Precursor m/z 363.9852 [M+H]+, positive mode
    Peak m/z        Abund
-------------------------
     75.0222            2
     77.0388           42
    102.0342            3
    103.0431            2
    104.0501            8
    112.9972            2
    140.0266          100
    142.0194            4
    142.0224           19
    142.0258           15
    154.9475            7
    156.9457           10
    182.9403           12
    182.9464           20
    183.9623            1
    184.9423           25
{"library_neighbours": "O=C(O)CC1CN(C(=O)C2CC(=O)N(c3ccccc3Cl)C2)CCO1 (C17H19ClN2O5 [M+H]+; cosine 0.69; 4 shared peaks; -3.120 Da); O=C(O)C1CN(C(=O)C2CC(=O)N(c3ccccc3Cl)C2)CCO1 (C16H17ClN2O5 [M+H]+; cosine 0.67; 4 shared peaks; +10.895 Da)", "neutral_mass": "362.9774", "formula": "C15H11BrClN3O", "fragments": "140.0266 C7H7ClN+; 104.0501 C7H6N+; 102.0342 C7H4N+; 77.0388 C6H5+", "diagnostic_ions": "77.0388 = phenyl", "rdbe": "11", "groups": "aniline nitrogen; benzene ring; aryl chloride; aryl bromide", "smiles": "Clc1ccccc1NCc1nnc(-c2ccccc2Br)o1", "instrument": "Bruker timsTOF Pro 2", "collision_energy": "60 eV", "ccs": "168.8"}
